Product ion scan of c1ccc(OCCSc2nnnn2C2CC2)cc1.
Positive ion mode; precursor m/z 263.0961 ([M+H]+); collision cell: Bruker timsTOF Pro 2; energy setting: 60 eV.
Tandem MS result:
abundant (> 30 %): m/z 77.0387 [C6H5+]
less abundant (5–30 %): m/z 91.0547 [C7H7+], 97.0109, 103.0545 [C8H7+]
low abundance (≤ 5 %): m/z 65.0387 [C5H5+], 86.0061, 93.0702 [C7H9+]
CCS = 157.2
